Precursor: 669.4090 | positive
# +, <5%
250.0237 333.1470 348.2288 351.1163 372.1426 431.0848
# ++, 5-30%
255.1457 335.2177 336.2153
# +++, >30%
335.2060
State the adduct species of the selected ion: [2M+H]+. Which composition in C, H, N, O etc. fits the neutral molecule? C17H26N4O3. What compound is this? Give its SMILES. Cc1ccc(C(=O)N(C)C)cc1NCC(=O)NC(=O)NC(C)(C)C. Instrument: Bruker timsTOF Pro 2. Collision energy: 20 eV. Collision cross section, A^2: 240.0.
